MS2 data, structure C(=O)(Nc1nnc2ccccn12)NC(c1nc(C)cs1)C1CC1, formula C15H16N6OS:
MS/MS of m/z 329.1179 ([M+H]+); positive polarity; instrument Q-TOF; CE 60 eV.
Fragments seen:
**big peaks [over 30%]** 161.0464	93.0450	137.0298	150.0376	152.0536
**mid-size peaks [5 to 30%]** 112.0217	66.0346	113.0298
CCS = 176.7
